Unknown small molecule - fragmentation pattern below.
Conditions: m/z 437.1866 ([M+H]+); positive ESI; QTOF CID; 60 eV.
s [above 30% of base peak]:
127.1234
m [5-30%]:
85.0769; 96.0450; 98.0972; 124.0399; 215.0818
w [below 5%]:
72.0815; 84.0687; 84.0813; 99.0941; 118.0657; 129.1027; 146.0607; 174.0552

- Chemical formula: C20H28N4O5S
- Output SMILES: CCC(CO)N1CCN(S(=O)(=O)c2ccc(NC(=O)c3oc(C)nc3C)cc2)CC1
